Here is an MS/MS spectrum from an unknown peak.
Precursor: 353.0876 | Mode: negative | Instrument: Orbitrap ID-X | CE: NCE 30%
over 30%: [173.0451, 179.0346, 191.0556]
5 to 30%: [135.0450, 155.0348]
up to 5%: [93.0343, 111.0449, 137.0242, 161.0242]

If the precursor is [M-H]-, then M = 353.0876 + 1.0073 = 354.0949 Da.
With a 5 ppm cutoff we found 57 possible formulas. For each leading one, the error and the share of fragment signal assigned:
C10H11FN10O4 0.0 ppm, 100%
C16H18O9 -0.6 ppm, 100%
C12H14F4N4O4 -0.7 ppm, 100%
Rather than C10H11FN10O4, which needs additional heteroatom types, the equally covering C16H18O9 is selected (-0.6 ppm, RDBE 8).
Interpreting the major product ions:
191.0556 C7H11O6-, loss of a caffeoyl unit (C9H6O3); quinate
179.0346 C9H7O4-, loss of C7H10O5; caffeate
173.0451 C7H9O5-, loss of C9H8O4
155.0348 C7H7O4-, loss of C9H10O5
137.0242 C7H5O3-, loss of C9H12O6
135.0450 C8H7O2-, loss of C8H10O7
93.0343 C6H5O-, loss of C10H12O8
Compound: O=C(C=Cc1ccc(O)c(O)c1)OC1C(O)CC(O)(C(=O)O)CC1O; Formula: C16H18O9
Chiral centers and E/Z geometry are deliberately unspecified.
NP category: Shikimates and Phenylpropanoids / Phenylpropanoids (C6-C3) / Cinnamic acids and derivatives
What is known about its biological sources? Prunus domestica, Morus alba, Cynara cardunculus, Coffea canephora and 22 more
